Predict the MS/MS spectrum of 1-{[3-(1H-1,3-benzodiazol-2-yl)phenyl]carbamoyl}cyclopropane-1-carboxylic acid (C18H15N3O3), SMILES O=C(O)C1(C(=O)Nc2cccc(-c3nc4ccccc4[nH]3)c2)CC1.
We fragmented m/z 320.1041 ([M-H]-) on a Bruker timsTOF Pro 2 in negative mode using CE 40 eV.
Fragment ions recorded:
(181.0767,26)|(191.0615,34)|(207.0799,111)|(208.0882,999)|(234.0670,452)|(274.0979,20)|(276.1142,489).
